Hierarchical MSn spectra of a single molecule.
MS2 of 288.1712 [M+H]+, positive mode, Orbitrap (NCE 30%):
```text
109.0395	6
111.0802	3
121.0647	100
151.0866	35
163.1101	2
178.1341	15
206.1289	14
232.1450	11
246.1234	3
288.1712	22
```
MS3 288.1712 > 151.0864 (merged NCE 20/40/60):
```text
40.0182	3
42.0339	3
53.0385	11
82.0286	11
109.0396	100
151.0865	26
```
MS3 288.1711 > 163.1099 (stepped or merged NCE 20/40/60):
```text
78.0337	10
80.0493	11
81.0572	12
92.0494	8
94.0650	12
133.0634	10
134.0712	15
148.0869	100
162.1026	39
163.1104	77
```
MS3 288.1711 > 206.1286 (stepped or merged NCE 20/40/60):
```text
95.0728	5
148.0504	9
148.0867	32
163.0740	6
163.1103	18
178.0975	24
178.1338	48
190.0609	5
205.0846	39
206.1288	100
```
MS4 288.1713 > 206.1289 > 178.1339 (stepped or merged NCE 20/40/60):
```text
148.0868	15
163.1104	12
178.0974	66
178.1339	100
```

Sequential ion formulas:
C16H22N3O2+ -(C8H11NO)-> C8H11N2O+
C16H22N3O2+ -(C7H9O2)-> C9H13N3+
Question: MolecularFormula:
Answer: C16H21N3O2
Question: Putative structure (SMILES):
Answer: COc1ccc(CNC(=O)c2cnn(C(C)C)c2C)cc1
